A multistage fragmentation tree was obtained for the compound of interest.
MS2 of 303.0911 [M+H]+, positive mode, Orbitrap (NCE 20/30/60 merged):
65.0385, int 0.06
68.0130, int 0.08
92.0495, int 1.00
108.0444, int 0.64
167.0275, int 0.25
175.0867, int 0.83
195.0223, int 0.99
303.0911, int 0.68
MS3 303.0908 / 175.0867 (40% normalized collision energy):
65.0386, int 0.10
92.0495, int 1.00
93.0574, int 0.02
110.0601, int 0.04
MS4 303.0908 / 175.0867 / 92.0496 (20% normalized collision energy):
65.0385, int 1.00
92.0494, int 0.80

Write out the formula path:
C14H15N4O2S+, minus C4H4N2OS gives C10H11N2O+, minus C4H5NO gives C6H6N+
Q: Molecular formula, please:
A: C14H14N4O2S
Q: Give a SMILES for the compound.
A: O=C(CC1CSc2nccc(=O)n21)NCc1cccnc1
